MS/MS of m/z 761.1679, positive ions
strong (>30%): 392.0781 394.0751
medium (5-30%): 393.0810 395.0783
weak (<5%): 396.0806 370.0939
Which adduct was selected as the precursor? [2M+Na]+
What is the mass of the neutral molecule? 369.0880
State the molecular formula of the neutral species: C19H16ClN3O3
MS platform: Bruker timsTOF Pro 2
CE: 20/40/60 eV combined
Collision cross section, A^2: 261.7
